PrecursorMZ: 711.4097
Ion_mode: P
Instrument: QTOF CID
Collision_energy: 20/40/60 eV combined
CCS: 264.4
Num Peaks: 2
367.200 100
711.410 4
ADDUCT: [2M+Na]+
FORMULA: C20H28N2O3
FRAGMENTS: 367.200 C20H28N2NaO3+
